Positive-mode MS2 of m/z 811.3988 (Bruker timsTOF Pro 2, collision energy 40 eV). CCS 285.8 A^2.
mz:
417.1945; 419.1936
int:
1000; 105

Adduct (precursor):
[2M+Na]+
Which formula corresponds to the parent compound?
C19H30N4O3S
How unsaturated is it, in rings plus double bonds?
7
